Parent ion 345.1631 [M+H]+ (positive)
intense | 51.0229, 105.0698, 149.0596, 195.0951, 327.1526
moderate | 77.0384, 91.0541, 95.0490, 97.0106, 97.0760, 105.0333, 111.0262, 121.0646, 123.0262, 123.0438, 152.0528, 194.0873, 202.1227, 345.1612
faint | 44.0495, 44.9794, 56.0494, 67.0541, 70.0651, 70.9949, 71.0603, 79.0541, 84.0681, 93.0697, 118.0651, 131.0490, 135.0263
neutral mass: 344.1558
formula: C19H24N2O2S
precursor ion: C19H25N2O2S+
fragments: 327.1526 C19H23N2OS+; 195.0951 C10H15N2S+; 111.0262 C6H7S+; 105.0698 C8H9+; 51.0229 C4H3+
smiles: O=C(Cc1cccc(C)c1)N1CCN(CC(O)c2cccs2)CC1
instrument: Orbitrap ID-X, MSn scans merged into one pseudo-MS2
collision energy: NCE 20/30/40/60 merged
